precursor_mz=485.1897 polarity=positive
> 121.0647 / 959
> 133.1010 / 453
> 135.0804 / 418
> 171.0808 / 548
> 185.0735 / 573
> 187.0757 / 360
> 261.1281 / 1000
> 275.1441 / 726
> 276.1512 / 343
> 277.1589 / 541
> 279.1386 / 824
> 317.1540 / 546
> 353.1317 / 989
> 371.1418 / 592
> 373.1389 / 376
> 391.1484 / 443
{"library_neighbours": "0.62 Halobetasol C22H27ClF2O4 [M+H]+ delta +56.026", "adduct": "[M+H]+", "neutral_mass": "484.1828", "formula": "C25H31ClF2O5", "class": "Steroids and steroid derivatives / Pregnane steroids", "smiles": "C(C)C(=O)OC1(C(=O)CCl)C(C)CC2C3CC(F)C4=CC(=O)C=CC4(C)C3(F)C(O)CC21C", "name": "Halobetasol propionate", "instrument": "Orbitrap ID-X", "collision_energy": "15% (normalized)"}
